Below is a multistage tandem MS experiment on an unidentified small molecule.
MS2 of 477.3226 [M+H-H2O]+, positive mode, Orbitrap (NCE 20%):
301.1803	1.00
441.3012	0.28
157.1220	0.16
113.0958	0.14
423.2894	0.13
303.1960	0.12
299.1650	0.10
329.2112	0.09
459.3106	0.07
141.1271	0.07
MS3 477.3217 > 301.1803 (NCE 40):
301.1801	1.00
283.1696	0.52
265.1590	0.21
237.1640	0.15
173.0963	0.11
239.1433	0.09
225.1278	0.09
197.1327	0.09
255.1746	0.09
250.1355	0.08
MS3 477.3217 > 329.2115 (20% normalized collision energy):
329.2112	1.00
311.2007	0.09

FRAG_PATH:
C28H45O6+ -(C9H20O3)-> C19H25O3+
C28H45O6+ -(C7H16O3)-> C21H29O3+
{"formula": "C28H46O7", "smiles": "CC(CC(O)C(C)(O)C1CCC2(O)C3=CC(=O)C4CC(O)C(O)CC4(C)C3CCC12C)C(C)(C)O", "name": "Makisteron-A", "reported_from": "Taxus cuspidata, Rhaponticum carthamoides and others"}
